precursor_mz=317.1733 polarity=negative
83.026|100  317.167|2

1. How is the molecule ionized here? [M-H]-
2. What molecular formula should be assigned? C15H22N6O2
3. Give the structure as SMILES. Cc1nonc1C(=O)NCC1CCCN(C)C1c1cncn1C
4. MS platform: Bruker timsTOF Pro 2
5. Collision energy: stepped 20/40 eV
6. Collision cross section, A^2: 177.1
